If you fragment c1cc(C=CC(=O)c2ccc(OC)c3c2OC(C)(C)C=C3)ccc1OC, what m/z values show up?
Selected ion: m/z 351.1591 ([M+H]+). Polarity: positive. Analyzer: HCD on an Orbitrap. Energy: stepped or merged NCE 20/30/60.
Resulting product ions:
351.160 ... 8 "C22H23O4+"
217.086 ... 100 "C13H13O3+"
199.076 ... 2 "C13H11O2+"
189.091 ... 2 "C12H13O2+"
185.060 ... 12 "C12H9O2+"
181.050 ... 8
174.068 ... 6 "C11H10O2+"
163.039 ... 6
161.096 ... 4 "C11H13O+"
158.073 ... 4 "C11H10O+"
157.065 ... 5 "C11H9O+"
146.073 ... 4 "C10H10O+"
133.065 ... 2 "C9H9O+"
133.029 ... 5 "C8H5O2+"
129.070 ... 8 "C10H9+"
128.062 ... 2 "C10H8+"
105.034 ... 2 "C7H5O+"
